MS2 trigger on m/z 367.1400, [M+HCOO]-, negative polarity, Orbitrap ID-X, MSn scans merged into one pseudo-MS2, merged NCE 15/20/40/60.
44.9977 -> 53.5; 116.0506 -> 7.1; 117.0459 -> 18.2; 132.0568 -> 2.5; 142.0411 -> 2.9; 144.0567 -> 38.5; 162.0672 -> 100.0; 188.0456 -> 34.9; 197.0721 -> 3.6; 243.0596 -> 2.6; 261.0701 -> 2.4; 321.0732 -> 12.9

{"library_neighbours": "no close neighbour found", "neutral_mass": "322.1430", "candidate_formulas": "C11H15FN10O (+1.1 ppm), C14H23FO7 (-3.1 ppm), C18H18N4O2 (-3.7 ppm); 21 CHNOPSFCl formulas within 5 ppm", "formula": "C18H18N4O2", "fragments": "162.0672 C8H8N3O-; 144.0567 C8H6N3-; 117.0459 C7H5N2-", "smiles": "O=C(NCCc1ccccc1)NCc1nccnc1-c1ccoc1", "name": "3-{[3-(furan-3-yl)pyrazin-2-yl]methyl}-1-(2-phenylethyl)urea"}
